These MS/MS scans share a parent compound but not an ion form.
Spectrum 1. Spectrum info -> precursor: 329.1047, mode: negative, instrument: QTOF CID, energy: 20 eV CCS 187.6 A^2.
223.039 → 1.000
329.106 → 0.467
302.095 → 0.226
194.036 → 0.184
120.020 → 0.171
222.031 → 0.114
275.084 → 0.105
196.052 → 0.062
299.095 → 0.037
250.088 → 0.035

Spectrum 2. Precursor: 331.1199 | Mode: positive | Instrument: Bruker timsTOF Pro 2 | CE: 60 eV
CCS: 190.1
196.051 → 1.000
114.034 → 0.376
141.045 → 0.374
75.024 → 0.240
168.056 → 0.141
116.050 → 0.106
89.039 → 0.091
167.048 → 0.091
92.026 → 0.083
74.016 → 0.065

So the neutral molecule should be 330.1120 from 329.1047 as [M-H]-, 330.1126 from 331.1199 as [M+H]+.
Top-ranked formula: C19H14N4O2. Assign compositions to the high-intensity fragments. from the [M+H]+ precursor, 196.051 C11H6N3O+, 168.056 C10H6N3+, 141.045 C9H5N2+, 114.034 C8H4N+, 75.024 C6H3+. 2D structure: N#Cc1cnc(Oc2cccc(C(=O)Nc3ccc(C)cc3)c2)cn1.
